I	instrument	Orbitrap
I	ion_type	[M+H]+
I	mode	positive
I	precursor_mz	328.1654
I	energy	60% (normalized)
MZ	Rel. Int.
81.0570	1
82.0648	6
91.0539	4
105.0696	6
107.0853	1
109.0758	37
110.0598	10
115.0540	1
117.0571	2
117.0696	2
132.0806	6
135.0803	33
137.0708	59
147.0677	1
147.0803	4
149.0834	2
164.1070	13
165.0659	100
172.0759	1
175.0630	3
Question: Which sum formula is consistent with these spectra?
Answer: C18H21N3O3
Question: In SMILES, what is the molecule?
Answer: COc1cccc2c1CCN(C(=O)Nc1c(C)ccn(C)c1=O)C2
